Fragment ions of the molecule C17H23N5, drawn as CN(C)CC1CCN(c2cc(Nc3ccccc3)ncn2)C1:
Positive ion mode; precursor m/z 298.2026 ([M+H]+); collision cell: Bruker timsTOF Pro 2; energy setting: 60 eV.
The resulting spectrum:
{"peaks": [[199.099, 100], [143.061, 46], [239.131, 26], [130.066, 14], [77.038, 10], [93.059, 9], [145.076, 8]]}
